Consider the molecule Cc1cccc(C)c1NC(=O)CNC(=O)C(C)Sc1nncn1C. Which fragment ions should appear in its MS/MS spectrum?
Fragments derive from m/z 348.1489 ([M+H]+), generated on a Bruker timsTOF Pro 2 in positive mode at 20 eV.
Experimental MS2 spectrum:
(122.097, 2%) (C8H12N+)
(142.044, 3%) (C5H8N3S+)
(170.039, 100%) (C6H8N3OS+)
(177.103, 3%) (C10H13N2O+)
(199.066, 12%) (C7H11N4OS+)
(227.060, 19%)
(233.129, 37%) (C13H17N2O2+)
(348.150, 23%) (C16H22N5O2S+)
CCS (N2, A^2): 181.0
